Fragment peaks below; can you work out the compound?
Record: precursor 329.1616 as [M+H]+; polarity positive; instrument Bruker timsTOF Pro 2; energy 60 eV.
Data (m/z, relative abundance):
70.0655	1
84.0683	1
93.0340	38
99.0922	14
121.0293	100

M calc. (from [M+H]+): 329.1616 - 1.0073 = 328.1543 Da
There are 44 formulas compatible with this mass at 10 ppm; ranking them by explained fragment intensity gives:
C10H20N10OS +0.3 ppm, 100%
C14H21FN4O4 -1.1 ppm, 100%
C17H20N4O3 +2.4 ppm, 100%
C15H25N2O4P -2.7 ppm, 100%
C16H25ClN2O3 -3.2 ppm, 100%
Equal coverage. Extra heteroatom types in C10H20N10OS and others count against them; C17H20N4O3 stands (+2.4 ppm, RDBE 10).
Key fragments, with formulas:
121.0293 C7H5O2+, loss of C10H16N4O
99.0922 C5H11N2+, loss of C12H10N2O3
93.0340 C6H5O+, loss of C11H16N4O2
Top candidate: 4-{4-[(3-cyclopropyl-1,2,4-oxadiazol-5-yl)methyl]piperazine-1-carbonyl}phenol, C17H20N4O3, SMILES O=C(c1ccc(O)cc1)N1CCN(Cc2nc(C3CC3)no2)CC1
